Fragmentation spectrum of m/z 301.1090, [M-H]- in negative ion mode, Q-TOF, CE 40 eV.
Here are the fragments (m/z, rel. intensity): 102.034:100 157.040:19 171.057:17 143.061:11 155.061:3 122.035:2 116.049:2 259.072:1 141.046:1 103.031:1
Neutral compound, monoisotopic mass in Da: 302.1168. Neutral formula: C18H14N4O. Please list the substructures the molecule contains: amide, nitrile, benzene ring, pyrazole. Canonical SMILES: Cc1c(NC(=O)c2ccc(C#N)cc2)cnn1-c1ccccc1.
